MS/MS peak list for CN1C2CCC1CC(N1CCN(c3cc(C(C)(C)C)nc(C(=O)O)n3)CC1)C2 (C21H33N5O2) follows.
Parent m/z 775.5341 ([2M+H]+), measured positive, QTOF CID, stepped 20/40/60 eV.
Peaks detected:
124.115 <131>
247.192 <57> C14H23N4+
344.281 <193> C20H34N5+
388.271 <1000> C21H34N5O2+
CCS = 288.2
